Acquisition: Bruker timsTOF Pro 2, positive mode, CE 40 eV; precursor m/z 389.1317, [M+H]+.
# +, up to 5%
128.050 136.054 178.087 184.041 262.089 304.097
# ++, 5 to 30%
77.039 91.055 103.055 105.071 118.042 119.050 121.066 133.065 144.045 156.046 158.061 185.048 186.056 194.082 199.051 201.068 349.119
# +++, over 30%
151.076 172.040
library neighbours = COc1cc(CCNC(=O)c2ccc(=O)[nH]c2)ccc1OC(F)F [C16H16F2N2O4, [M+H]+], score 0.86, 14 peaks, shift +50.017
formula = C20H18F2N2O4
fragments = 349.119 C20H17N2O4+, 304.097 C19H14NO3+, 186.056 C11H8NO2+, 77.039 C6H5+
diagnostic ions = 77.039 = phenyl
groups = amide, methoxy, benzene ring, pyridine
smiles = COc1ccc(CCNC(=O)c2c[nH]c(=O)c3ccccc23)cc1OC(F)F
name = N-{2-[3-(difluoromethoxy)-4-methoxyphenyl]ethyl}-1-oxo-1,2-dihydroisoquinoline-4-carboxamide
